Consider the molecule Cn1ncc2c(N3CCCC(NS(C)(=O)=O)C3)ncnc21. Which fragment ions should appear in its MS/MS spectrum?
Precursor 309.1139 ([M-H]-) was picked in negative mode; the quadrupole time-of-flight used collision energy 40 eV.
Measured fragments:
- 93.997 (999) [CH4NO2S-]
- 148.063 (321) [C6H6N5-]
- 231.137 (270) [C11H15N6-]
- 78.974 (242) [HNO2S-]
- 78.986 (59) [CH3O2S-]
- 90.011 (54)
- 202.110 (47) [C10H12N5-]
- 63.962 (46) [O2S-]
- 162.076 (39)
- 214.110 (34) [C11H12N5-]
- 133.051 (20) [C6H5N4-]
